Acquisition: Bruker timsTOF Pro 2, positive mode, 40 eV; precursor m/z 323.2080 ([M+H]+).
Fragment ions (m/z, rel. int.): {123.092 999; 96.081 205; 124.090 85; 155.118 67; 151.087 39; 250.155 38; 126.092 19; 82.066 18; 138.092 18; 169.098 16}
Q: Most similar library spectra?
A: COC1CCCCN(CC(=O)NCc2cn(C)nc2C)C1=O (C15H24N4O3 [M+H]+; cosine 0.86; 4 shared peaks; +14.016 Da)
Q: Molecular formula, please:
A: C16H26N4O3
Q: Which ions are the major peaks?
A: 124.090 C8H12O+; 123.092 C7H11N2+; 96.081 C6H10N+
Q: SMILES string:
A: CNC(=O)CC1(O)CCCN(C(=O)Cc2c(C)nn(C)c2C)C1
